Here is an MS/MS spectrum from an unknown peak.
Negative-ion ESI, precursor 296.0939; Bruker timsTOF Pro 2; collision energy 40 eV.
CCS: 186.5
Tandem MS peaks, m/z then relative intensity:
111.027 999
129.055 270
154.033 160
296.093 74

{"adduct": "[M-H]-", "precursor_ion": "C14H18NO4S-", "formula": "C14H19NO4S", "groups": "carboxylic acid, amide, thiophene", "smiles": "C(=O)(O)C1(CNC(=O)c2cc(C)c(C)s2)CCOCC1"}
